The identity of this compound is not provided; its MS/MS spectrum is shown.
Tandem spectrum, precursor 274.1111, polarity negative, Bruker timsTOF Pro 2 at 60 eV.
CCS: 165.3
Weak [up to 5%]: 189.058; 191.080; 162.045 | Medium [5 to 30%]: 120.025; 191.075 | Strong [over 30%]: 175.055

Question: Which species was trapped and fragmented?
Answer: [M-H]-
Question: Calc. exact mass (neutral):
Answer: 275.1182
Question: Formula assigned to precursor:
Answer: C13H13FN5O-
Question: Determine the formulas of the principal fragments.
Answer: 191.075 C9H8FN4-
Question: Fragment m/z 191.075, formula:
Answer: C9H8FN4-
Question: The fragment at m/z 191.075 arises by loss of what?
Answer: C4H5NO
Question: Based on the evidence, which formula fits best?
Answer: C13H14FN5O
Question: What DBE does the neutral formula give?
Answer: 9
Question: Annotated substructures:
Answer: urea, benzene ring, aryl fluoride
Question: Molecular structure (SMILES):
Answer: c1(-c2n[nH]c(CNC(=O)NC3CC3)n2)ccc(F)cc1
